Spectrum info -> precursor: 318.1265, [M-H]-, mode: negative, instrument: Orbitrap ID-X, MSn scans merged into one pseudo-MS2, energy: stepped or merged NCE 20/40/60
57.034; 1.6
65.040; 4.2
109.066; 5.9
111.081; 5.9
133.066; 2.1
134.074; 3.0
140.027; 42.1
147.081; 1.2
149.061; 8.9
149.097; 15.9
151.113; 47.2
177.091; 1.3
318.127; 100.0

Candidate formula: C18H22ClNO2. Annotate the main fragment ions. 151.113 C10H15O-, 149.097 C10H13O-, 149.061 C9H9O2-, 140.027 C7H7ClN-, 111.081 C7H11O-, 109.066 C7H9O-, 65.040 C5H5-. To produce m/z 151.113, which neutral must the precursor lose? C8H6ClNO. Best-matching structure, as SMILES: Cc1ccc(NC(=O)C23CCC(C)(C(=O)C2)C3(C)C)cc1Cl.
